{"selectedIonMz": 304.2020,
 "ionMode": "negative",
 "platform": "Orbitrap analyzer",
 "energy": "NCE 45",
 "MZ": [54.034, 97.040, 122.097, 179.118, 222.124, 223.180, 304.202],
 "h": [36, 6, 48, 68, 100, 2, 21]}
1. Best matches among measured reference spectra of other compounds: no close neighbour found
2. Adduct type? [M-H]-
3. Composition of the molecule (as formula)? C17H27N3O2
4. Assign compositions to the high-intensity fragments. 222.124 C11H16N3O2-; 179.118 C10H15N2O-
5. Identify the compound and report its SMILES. C1CCCCC1n1c(=O)cc(NC)n(C2CCCCC2)c1=O
